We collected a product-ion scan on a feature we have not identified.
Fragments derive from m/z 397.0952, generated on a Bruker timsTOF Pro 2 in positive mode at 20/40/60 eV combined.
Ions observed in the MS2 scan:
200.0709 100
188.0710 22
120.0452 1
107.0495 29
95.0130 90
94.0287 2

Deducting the [M+H]+ adduct from the precursor gives 397.0952 - 1.0073 = 396.0879 Da.
216 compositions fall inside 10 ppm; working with C21H17ClN2O4 (+0.6 ppm; RDBE 14).
Major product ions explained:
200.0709 C12H10NO2+, loss of C9H8ClNO2
188.0710 C11H10NO2+, loss of C10H8ClNO2
107.0495 C7H7O+, loss of C14H11ClN2O3
95.0130 C5H3O2+, loss of C16H15ClN2O2
Pieces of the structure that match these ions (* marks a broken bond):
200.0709 *Cc1ccc(NC(=O)c2ccco2)cc1
188.0710 *c1ccc(NC(=O)c2ccco2)cc1
95.0130 *C(=O)c1ccco1
So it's O=C(Nc1ccc(CNC(=O)C2Cc3cc(Cl)ccc3O2)cc1)c1ccco1, which fits C21H17ClN2O4.
